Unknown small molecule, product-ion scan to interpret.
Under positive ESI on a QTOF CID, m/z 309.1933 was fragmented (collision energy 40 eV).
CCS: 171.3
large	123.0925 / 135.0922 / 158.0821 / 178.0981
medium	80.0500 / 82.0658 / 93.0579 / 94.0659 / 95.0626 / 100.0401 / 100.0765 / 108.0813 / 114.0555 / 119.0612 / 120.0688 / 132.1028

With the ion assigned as [M+H]+, the free molecule has mass 309.1933 - 1.0073 = 308.1860.
Entry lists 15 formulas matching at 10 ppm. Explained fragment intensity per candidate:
C15H24N4O3 +3.8 ppm, 96%
C9H25N8O2P +7.2 ppm, 68%
C20H24N2O -9.2 ppm, 58%
Consensus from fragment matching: C15H24N4O3 (+3.8 ppm error, RDBE 6).
Diagnostic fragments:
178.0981 C9H12N3O+, loss of C6H13NO2
158.0821 C7H12NO3+, loss of C8H13N3
135.0922 C8H11N2+, loss of C7H14N2O3
123.0925 C7H11N2+, loss of C8H14N2O3
120.0688 C7H8N2+, loss of C8H17N2O3
100.0401 C4H6NO2+, loss of C11H19N3O
95.0626 C5H7N2+, loss of C10H18N2O3
94.0659 C6H8N+, loss of C9H17N3O3
82.0658 C5H8N+, loss of C10H17N3O3
Substructure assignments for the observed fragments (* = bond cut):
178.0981 *C(=O)NCc1c(C2CC2)cnn1C
158.0821 *C(=O)N1CC(OC)CC1CO
135.0922 *Cc1c(C2CC2)cnn1C
123.0925 *c1c(C2CC2)cnn1C
Assigned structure COC1CC(CO)N(C(=O)NCc2c(C3CC3)cnn2C)C1; molecular formula C15H24N4O3.
Note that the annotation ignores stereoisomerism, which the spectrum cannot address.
